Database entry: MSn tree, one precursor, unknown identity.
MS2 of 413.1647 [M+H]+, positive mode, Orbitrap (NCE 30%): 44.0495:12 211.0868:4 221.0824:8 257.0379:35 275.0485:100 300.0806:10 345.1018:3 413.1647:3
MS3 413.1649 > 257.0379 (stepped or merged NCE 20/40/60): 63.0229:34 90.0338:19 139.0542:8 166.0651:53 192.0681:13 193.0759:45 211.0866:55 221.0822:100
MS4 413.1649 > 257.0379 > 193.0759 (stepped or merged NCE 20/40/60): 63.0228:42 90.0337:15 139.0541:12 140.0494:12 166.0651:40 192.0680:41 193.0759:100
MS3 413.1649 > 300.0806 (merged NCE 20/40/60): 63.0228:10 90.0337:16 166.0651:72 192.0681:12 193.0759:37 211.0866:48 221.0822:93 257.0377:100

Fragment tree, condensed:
C21H25N4O3S+ -(C8H16N2O)-> C13H9N2O2S+ -(O2S)-> C13H9N2+
C21H25N4O3S+ -(C6H11NO)-> C15H14N3O2S+
Formula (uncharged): C21H24N4O3S
What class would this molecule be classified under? Organoheterocyclic compounds > Benzimidazoles > Phenylbenzimidazoles
Deduced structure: c1c(S(=O)(=O)N(C)CC(=O)NC2CCCC2)ccc2nc(-c3ccccc3)[nH]c12
Name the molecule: N-CYCLOPENTYL-2-(N-METHYL2-PHENYL-1H-1,3-BENZODIAZOLE-5-SULFONAMIDO)ACETAMIDE
